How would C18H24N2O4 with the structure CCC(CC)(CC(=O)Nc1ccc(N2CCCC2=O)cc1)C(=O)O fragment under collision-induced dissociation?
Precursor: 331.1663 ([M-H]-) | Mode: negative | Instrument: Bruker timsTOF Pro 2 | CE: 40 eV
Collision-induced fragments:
dominant (above 30% of base peak): 175.0873 [C10H11N2O-]. intermediate (5-30%): 287.1760 [C17H23N2O2-], 111.0814 [C7H11O-]. minor (below 5%): 155.0711 [C8H11O3-], 133.0405 [C7H5N2O-], 126.0325 [C6H6O3-], 147.0562 [C8H7N2O-].
Collision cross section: 189.6
